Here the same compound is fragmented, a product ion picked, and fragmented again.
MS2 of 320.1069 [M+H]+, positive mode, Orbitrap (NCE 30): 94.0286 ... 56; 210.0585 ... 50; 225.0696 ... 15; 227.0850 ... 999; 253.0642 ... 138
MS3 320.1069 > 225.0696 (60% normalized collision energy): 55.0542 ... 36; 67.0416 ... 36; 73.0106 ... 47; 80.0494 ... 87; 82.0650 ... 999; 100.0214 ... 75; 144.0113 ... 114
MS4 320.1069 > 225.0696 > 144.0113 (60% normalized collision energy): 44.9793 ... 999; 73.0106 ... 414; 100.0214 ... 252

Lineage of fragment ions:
C15H18N3O3S+ -(C5H5NO)-> C10H13N2O2S+ -(C5H7N)-> C5H6NO2S+
{"formula": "C15H17N3O3S", "name": "4-methyl-2-[1-(1H-pyrrole-2-carbonyl)piperidin-4-yl]-1,3-thiazole-5-carboxylic acid", "smiles": "Cc1nc(C2CCN(C(=O)c3ccc[nH]3)CC2)sc1C(=O)O"}
